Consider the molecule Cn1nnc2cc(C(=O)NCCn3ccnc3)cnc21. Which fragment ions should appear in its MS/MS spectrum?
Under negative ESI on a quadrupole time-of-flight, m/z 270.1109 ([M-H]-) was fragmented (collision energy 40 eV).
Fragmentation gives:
67.032 (100)  90.022 (31)  91.029 (6) [C5H3N2-]  133.050 (7) [C6H5N4-]  146.036 (7) [C7H4N3O-]  146.045 (3) [C6H4N5-]  160.055 (8)
